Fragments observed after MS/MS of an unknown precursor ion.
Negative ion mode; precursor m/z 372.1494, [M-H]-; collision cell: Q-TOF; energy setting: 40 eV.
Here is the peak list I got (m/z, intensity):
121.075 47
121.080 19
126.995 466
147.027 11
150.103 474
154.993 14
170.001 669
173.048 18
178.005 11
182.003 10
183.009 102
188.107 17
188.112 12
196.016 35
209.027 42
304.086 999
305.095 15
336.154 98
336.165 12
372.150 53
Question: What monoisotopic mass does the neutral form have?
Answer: 373.1557
Question: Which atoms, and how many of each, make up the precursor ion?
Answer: C20H23ClN3O2-
Question: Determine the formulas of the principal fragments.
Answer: 304.086 C15H15ClN3O2-, 183.009 C8H6ClNO2-, 170.001 C7H5ClNO2-, 150.103 C8H12N3-, 126.995 C6H4ClO-
Question: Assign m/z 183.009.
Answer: C8H6ClNO2-
Question: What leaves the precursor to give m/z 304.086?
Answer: C5H8
Question: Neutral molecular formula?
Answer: C20H24ClN3O2
Question: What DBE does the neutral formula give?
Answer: 10
Question: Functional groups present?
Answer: amide; benzene ring; piperidine; pyrazole; aryl chloride
Question: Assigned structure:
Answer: Clc1ccc(OC2CCCC2)c(C(=O)N2CCCC(c3ccn[nH]3)C2)c1
